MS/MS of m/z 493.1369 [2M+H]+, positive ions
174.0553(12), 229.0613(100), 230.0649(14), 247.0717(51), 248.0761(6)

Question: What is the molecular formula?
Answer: C12H10N2O4
Question: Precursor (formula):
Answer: C24H21N4O8+
Question: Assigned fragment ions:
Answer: 247.0717 C12H11N2O4+; 229.0613 C12H9N2O3+
Question: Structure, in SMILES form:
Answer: O=C(O)c1cc(-c2ccc3c(c2)OCCO3)[nH]n1
Question: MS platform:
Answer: Bruker timsTOF Pro 2
Question: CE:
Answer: 20/40/60 eV combined
Question: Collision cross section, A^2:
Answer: 222.9
